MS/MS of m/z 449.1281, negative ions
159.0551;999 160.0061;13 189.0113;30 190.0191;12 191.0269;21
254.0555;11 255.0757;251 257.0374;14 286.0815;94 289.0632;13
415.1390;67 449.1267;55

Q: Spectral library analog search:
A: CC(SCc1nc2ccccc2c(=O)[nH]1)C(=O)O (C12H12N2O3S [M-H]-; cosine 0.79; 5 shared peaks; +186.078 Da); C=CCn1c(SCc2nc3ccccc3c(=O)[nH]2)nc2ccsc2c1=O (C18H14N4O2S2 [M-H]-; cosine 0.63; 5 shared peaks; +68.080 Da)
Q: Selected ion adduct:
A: [M-H]-
Q: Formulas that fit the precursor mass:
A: C19H27FO9S (-1.3 ppm), C23H22N4O4S (-1.8 ppm), C23H19FN4O5 (+3.2 ppm), C15H29ClF2N4O3S2 (+3.6 ppm); 145 CHNOPSFCl formulas within 5 ppm
Q: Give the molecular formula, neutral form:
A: C23H22N4O4S
Q: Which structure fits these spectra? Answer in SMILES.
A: COC(=O)C(Cc1c[nH]c2ccccc12)NC(=O)CSCc1nc(=O)c2ccccc2[nH]1
Q: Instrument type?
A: Orbitrap ID-X
Q: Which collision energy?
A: NCE 20%
